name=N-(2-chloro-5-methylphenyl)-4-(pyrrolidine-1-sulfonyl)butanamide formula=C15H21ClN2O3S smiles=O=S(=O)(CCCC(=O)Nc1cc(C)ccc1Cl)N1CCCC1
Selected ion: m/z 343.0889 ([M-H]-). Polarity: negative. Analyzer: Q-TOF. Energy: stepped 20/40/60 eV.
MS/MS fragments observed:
63.9632 4
64.9710 5
134.0278 100
140.0277 6
224.0486 4
272.0154 5
343.0893 45
Ion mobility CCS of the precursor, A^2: 175.4
